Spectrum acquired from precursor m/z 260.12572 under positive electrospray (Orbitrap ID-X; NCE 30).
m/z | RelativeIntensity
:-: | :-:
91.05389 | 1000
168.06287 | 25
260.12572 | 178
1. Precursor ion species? [M+H]+
2. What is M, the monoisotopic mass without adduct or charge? 259.1184
3. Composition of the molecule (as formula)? C13H16F3NO
4. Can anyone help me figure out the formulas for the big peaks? 91.05389 C7H7+
5. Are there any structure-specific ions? 91.05389 = benzyl/tropylium
6. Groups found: alcohol, tertiary amine, benzene ring, pyrrolidine, trifluoromethyl
7. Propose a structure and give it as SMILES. c1ccccc1CN1CC(CO)C(C(F)(F)F)C1
